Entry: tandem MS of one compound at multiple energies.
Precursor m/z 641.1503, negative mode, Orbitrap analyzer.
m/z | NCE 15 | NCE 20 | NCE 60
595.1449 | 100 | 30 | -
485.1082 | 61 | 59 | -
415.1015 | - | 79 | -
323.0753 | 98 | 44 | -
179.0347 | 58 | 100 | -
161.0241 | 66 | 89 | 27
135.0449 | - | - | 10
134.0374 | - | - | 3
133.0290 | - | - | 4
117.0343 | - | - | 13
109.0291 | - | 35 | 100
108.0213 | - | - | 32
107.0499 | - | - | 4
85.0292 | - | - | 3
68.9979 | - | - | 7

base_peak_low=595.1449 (C30H27O13-); base_peak_high=109.0291 (C6H5O2-)
Precursor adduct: [M+HCOO]-. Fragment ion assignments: 595.1449 C30H27O13-; 485.1082 C24H21O11-; 415.1015 C21H19O9-; 323.0753 C15H15O8-; 179.0347 C9H7O4-; 161.0241 C9H5O3-; 135.0449 C8H7O2-; 117.0343 C8H5O-. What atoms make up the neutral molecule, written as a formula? C30H28O13. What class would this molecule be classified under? Lipids and lipid-like molecules / Saccharolipids. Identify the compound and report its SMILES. O=C1C=CC(O)(C=CC(=O)OCC2OC(Oc3ccc(O)cc3)C(O)C(OC(=O)C=CC3(O)C=CC(=O)C=C3)C2O)C=C1.
